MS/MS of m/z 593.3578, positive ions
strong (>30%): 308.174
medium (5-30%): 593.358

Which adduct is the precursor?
[2M+Na]+
Monoisotopic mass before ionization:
285.1841
Based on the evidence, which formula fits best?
C17H23N3O
Index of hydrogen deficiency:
8
Which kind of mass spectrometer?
Bruker timsTOF Pro 2
Which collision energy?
20 eV
CCS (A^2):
250.1
